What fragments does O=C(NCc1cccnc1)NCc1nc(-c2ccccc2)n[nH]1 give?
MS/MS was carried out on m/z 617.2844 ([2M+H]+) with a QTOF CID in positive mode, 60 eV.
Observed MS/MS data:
abundant [> 30 %]: m/z 158.0721, 175.0987
less abundant [5–30 %]: m/z 109.0771, 135.0562, 201.0775
low abundance [≤ 5 %]: m/z 92.0505, 104.0506, 176.0841
Ion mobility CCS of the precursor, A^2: 227.9
